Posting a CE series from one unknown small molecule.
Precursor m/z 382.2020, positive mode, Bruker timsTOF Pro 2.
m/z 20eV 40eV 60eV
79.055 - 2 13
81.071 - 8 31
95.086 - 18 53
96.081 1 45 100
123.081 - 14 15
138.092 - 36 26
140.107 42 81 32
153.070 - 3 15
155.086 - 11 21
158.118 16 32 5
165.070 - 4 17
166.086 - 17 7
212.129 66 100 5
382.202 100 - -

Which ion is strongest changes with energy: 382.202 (C23H28NO4+) at the low end, 96.081 (C6H10N+) at the high end.
adduct: [M+H]+
fragments: 212.129 C11H18NO3+; 166.086 C9H12NO2+; 165.070 C13H9+; 158.118 C8H16NO2+; 155.086 C12H11+; 153.070 C12H9+; 140.107 C8H14NO+; 138.092 C8H12NO+
formula: C23H27NO4
smiles: O=C(O)CCC1CCCN(C(=O)CCOc2ccccc2-c2ccccc2)C1
